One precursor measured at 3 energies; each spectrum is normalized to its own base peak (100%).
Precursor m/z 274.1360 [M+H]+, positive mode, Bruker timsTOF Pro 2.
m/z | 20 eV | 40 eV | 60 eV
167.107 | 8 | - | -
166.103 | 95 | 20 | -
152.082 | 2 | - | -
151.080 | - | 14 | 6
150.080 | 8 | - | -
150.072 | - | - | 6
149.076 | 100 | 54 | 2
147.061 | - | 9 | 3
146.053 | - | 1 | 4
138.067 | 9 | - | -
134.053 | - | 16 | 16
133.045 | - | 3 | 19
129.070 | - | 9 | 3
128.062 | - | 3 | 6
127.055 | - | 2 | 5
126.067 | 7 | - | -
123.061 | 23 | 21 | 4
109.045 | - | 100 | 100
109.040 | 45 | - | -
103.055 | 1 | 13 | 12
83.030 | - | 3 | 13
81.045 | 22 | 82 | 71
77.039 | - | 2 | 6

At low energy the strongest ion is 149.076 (C10H10F+), but at high energy 109.045 (C7H6F+) outgrows it.
Q: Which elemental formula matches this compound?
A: C15H16FN3O
Q: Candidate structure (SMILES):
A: CC1(c2ccc(F)cc2)CC1NC(=O)Cc1ccn[nH]1
Q: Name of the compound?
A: N-[2-(4-fluorophenyl)-2-methylcyclopropyl]-2-(1H-pyrazol-5-yl)acetamide
